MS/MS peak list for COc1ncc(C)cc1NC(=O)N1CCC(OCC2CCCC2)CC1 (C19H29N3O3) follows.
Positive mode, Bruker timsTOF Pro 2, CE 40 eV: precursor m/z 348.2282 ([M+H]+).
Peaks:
Ion m/z      height       assignment
84.0819      3            C5H10N+
150.0430     30           C7H6N2O2+
165.0666     100          C8H9N2O2+
